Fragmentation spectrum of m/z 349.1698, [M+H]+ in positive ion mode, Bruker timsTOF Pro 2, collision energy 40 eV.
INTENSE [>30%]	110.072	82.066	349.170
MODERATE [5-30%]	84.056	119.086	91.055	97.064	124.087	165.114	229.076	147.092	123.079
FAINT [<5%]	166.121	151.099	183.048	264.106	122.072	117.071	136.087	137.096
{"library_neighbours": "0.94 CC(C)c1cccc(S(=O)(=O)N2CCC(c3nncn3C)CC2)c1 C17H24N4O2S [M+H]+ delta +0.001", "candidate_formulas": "C12H27F2N2O5P (-0.1 ppm), C10H24N10S2 (-0.5 ppm), C17H24N4O2S (+1.5 ppm), C15H23F3N4S (+8.5 ppm); 57 CHNOPSFCl formulas within 10 ppm", "formula": "C17H24N4O2S", "groups": "sulfonamide, benzene ring, piperidine", "name": "4-(4-methyl-4H-1,2,4-triazol-3-yl)-1-(4-propylbenzenesulfonyl)piperidine", "smiles": "n1(C)cnnc1C1CCN(S(=O)(=O)c2ccc(CCC)cc2)CC1"}
